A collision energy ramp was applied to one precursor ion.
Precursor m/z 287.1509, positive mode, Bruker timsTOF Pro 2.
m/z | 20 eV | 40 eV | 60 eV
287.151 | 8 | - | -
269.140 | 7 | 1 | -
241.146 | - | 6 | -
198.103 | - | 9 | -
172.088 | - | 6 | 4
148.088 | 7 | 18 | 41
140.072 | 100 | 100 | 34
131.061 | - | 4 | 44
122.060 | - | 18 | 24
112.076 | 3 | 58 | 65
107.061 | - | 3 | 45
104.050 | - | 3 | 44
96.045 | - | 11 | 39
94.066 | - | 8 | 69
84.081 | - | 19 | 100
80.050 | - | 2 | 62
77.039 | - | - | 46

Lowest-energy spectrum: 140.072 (C7H10NO2+) on top. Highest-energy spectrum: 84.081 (C5H10N+) on top.
- Determine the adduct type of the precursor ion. [M+H]+
- Determine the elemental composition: C15H18N4O2
- Assigned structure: Cc1n[nH]c2cc(NC(=O)CC3CCN(C)C3=O)ccc12
